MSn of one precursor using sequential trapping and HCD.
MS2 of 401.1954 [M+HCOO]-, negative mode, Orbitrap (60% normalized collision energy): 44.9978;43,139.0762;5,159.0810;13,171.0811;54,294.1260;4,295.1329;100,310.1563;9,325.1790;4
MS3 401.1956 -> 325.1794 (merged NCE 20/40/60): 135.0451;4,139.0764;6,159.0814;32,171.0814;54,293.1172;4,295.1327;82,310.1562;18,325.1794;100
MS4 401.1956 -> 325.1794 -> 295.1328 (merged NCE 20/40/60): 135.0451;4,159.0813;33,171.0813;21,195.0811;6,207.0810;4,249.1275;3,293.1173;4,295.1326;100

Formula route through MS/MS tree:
C23H29O6- -(C2H4O3)-> C21H25O3- -(C2H6)-> C19H19O3-
FORMULA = C22H28O4
SMILES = CC1CC2C3CCC4=CC(=O)C=CC4(C)C3=CCC2(C)C1(O)C(=O)CO
NAME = vamorolone
